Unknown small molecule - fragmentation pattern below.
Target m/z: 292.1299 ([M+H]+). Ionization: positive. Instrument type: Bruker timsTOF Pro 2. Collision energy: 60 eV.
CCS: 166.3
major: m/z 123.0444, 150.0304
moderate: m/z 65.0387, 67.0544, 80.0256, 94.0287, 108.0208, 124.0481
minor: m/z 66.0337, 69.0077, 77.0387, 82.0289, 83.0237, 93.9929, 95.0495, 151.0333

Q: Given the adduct [M+H]+, what is the neutral mass? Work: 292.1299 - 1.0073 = 291.1226 Da.
Formula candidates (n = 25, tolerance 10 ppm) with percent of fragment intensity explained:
C11H18FN3O5 -1.5 ppm, 99%
C14H17N3O4 +2.5 ppm, 98%
C12H19F2N3OS +3.2 ppm, 99%
C12H22NO5P -3.2 ppm, 93%
C12H14FN7O -6.1 ppm, 98%
Parsimony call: C14H17N3O4 (+2.5 ppm, RDBE 8) beats C11H18FN3O5, which covers the fragments equally but needs more heteroatom kinds.
Explained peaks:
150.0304 C6H4N3O2+, loss of C8H14O2
123.0444 C7H7O2+, loss of C7H11N3O2
108.0208 C4H2N3O+, loss of C10H16O3
67.0544 C5H7+, loss of C9H11N3O4
65.0387 C5H5+, loss of C9H13N3O4
Substructures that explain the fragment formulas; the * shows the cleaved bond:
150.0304 *C(=O)Nc1nn(C)cc1C(*)=O
123.0444 *C(=O)c1ccc(CC)o1
The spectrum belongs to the C14H17N3O4 compound CCOC(=O)c1cn(C)nc1NC(=O)c1ccc(CC)o1.
